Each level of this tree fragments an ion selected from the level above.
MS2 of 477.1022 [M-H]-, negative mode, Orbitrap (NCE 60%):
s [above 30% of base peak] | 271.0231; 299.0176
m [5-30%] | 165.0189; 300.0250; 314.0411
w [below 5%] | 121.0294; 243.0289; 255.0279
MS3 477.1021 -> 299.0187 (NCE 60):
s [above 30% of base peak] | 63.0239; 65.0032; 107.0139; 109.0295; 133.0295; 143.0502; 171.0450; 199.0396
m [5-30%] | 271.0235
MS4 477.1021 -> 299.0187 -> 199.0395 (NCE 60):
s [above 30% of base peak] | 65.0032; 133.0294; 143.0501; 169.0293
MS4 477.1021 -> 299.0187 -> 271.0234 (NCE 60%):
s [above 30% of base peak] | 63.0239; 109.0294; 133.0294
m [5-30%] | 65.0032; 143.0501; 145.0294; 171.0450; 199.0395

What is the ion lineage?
C22H21O12- -(C7H14O5)-> C15H7O7- -(CO)-> C14H7O6-
State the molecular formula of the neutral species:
C22H22O12
Biosynthetic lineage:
Shikimates and Phenylpropanoids / Flavonoids / Flavonols
Compound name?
Rhamnetin 3-O-
Annotation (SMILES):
COc1cc(O)c2c(=O)c(OC3OC(CO)C(O)C(O)C3O)c(-c3ccc(O)c(O)c3)oc2c1
List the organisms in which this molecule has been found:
Oxytropis strobilacea, Oxytropis racemosa
